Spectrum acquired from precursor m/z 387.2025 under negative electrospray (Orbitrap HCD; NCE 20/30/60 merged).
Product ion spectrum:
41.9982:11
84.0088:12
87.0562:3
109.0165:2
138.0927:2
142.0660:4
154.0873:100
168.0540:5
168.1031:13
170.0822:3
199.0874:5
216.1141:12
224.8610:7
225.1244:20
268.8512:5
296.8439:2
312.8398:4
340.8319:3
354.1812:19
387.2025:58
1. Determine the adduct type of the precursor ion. [M-H]-
2. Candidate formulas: C14H33ClN4O6 (+2.4 ppm), C20H28N4O4 (-3.3 ppm), C19H36Cl2F2O (-3.5 ppm), C11H30FN8O4P (-3.6 ppm), C12H29FN6O7 (+4.1 ppm); 34 CHNOPSFCl formulas within 5 ppm
3. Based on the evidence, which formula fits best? C20H28N4O4
4. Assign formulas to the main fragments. 354.1812 C20H24N3O3-; 225.1244 C11H17N2O3-; 154.0873 C8H12NO2-
5. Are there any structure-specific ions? 41.9982 = cyanate
6. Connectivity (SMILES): CNC(=O)C(Cc1c[nH]c2ccccc12)NC(=O)C(CC(=O)NO)CC(C)C
7. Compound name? Ilomastat
